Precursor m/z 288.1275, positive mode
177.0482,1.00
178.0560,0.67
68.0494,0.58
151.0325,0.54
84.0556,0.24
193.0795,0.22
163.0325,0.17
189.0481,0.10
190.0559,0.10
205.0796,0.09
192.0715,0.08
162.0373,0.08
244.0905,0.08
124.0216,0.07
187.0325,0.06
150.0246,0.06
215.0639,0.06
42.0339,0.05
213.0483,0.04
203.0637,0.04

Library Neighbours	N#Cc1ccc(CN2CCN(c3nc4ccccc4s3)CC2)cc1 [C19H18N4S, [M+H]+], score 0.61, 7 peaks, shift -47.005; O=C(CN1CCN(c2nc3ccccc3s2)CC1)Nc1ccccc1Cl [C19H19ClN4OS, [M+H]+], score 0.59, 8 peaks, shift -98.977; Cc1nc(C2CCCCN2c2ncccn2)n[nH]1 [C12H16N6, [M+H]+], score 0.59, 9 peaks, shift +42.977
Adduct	[M+H]+
Formula	C14H17N5S
Smiles	CC(C)c1nc2ccc(NCc3cnnn3C)cc2s1
Instrument	Orbitrap ID-X
Collision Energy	60% (normalized)
